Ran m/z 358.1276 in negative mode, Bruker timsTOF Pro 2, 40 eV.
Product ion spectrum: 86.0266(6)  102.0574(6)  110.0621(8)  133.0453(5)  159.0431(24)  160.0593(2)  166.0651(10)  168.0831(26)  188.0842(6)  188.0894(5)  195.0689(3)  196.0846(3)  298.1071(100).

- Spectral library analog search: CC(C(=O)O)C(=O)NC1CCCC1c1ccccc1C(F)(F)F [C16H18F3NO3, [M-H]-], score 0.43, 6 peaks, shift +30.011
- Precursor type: [M-H]-
- Which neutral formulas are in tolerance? C17H20F3NO4 (+1.2 ppm), C15H22F5NOS (+1.8 ppm), C10H17F4N7O3 (+5.5 ppm), C16H18FN7S (+5.7 ppm), C18H19ClFN5 (+10.0 ppm); 72 CHNOPSFCl formulas within 10 ppm
- Provide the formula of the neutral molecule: C17H20F3NO4
- Note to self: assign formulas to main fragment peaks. 298.1071 C15H15F3NO2-, 166.0651 C12H8N-, 159.0431 C8H6F3-
- Any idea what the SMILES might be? COC(C)(C(=O)O)C(=O)NC1CCCC1c1ccccc1C(F)(F)F
